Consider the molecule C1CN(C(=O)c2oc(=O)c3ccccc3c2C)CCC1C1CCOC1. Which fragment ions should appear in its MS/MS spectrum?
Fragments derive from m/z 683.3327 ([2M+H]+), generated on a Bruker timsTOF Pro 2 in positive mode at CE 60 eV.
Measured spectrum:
big peaks (30-100%): 342.170 [C20H24NO4+]	187.039 [C11H7O3+]	159.045 [C10H7O2+]. mid-size peaks (5-30%): 131.050 [C9H7O+]. small peaks (0-5%): 216.066 [C12H10NO3+]	156.141 [C9H18NO+]	154.123 [C9H16NO+]	103.056 [C8H7+].
